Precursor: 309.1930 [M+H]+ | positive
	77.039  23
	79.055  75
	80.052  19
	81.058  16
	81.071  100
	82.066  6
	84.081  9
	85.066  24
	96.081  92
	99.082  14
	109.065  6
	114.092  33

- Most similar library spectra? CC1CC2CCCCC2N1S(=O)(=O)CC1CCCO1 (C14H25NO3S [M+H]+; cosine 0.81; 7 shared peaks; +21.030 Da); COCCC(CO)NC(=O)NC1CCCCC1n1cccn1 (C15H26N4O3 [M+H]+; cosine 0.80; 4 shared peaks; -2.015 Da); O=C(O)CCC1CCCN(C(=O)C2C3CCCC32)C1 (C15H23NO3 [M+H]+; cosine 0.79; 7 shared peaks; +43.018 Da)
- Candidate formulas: C15H24N4O3 (+2.9 ppm), C13H26F2N4S (+3.6 ppm), C15H24F4N2 (-6.0 ppm), C14H28O7 (+7.2 ppm), C15H27ClF2N2 (+8.6 ppm); 14 CHNOPSFCl formulas within 10 ppm
- Neutral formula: C15H24N4O3
- Which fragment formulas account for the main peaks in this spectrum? 114.092 C6H12NO+; 99.082 C6H11O+; 96.081 C6H10N+; 85.066 C5H9O+; 81.071 C6H9+; 81.058 C5H7N+; 79.055 C6H7+; 77.039 C6H5+
- Structure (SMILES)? C1CCN(C(=O)C2(O)CCCCC2)CC1(O)Cn1ccnn1
- MS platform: Bruker timsTOF Pro 2
- Which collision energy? 60 eV
- Collision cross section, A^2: 169.3
